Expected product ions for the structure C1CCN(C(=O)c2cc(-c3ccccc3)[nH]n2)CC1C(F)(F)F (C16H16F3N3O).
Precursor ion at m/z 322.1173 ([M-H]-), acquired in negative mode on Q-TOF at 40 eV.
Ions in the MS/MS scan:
262.0979 [100%] [C16H12N3O-] 143.0616 [91%] [C9H7N2-] 159.0568 [38%] [C9H7N2O-]
282.1052 [29%] [C16H13FN3O-] 186.0673 [23%] [C10H8N3O-] 234.1040 [16%] [C15H12N3-]
112.0570 [15%] [C6H7FN-] 302.1108 [14%] [C16H14F2N3O-] 133.0406 [12%] [C7H5N2O-]
107.0613 [10%] 235.0870 [9%] [C15H11N2O-] 189.0474 [9%]
CCS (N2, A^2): 175.1
